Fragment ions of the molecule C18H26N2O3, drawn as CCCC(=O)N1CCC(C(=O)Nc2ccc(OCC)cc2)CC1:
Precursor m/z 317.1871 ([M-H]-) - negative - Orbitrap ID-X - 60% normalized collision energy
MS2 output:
44.9977:68 78.0343:33 106.0292:52 107.0369:61 134.0240:999 218.1053:25
